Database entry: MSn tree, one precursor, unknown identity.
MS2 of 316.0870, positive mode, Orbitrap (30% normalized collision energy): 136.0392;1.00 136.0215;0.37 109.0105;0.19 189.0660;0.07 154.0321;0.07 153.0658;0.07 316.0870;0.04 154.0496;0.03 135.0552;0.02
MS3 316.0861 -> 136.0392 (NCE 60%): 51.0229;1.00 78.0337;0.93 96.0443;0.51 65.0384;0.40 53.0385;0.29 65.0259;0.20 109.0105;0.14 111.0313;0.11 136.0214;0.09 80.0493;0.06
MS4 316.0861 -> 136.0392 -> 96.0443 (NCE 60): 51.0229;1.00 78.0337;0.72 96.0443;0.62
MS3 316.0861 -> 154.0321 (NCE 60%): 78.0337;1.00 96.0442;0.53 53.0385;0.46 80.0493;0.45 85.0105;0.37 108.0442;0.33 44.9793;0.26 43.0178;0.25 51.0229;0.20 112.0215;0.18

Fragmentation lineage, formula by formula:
C14H14N5O2S+ -(C7H8N4S)-> C7H6NO2+ -(C2O)-> C5H6NO+
{"adduct": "[M+H]+", "formula": "C14H13N5O2S", "name": "2-methoxy-N-{[1-(thiophen-3-yl)-1H-1,2,3-triazol-4-yl]methyl}pyridine-3-carboxamide", "smiles": "O=C(NCc1cn(-c2ccsc2)nn1)c1cccnc1OC"}
